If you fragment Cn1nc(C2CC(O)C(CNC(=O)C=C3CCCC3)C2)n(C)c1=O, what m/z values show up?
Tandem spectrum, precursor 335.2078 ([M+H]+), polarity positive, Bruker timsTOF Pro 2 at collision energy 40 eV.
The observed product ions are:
192.114  100, 209.141  9, 81.071  8, 164.083  7, 135.093  7, 114.067  6, 79.055  6, 126.067  6
CCS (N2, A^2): 183.5
